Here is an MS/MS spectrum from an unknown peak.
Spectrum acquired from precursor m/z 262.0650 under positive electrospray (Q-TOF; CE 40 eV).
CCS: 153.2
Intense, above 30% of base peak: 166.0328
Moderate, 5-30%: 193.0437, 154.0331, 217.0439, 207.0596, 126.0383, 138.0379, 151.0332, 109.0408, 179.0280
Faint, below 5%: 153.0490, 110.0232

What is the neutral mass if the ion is [M+H]+? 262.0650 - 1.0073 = 261.0577 Da.
Within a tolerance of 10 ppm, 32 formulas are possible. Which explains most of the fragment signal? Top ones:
C12H11N3O2S +2.0 ppm, 98%
C9H12FN3O3S -2.4 ppm, 98%
C7H12ClN7S +5.3 ppm, 89%
Parsimony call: C12H11N3O2S (+2.0 ppm, RDBE 9) beats C9H12FN3O3S, which covers the fragments equally but needs more heteroatom kinds.
Fragment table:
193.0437 C9H9N2OS+, loss of C3H3NO
179.0280 C8H7N2OS+, loss of C4H5NO
153.0490 C7H9N2S+, loss of C5H3NO2
151.0332 C7H7N2S+, loss of C5H5NO2
So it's Cc1c(C)sc2nc(Cc3ccon3)[nH]c(=O)c12, which fits C12H11N3O2S.
